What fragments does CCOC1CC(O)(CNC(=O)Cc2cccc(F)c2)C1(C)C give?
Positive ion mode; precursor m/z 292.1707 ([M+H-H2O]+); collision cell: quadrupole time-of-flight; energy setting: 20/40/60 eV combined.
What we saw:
mz,intensity
110.0968,100
109.0452,60
111.0809,46
93.0700,31
139.1118,20
156.1385,19
77.0387,18
246.1287,15
154.0663,14
68.0495,14
95.0726,14
94.0653,13
Collision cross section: 167.1
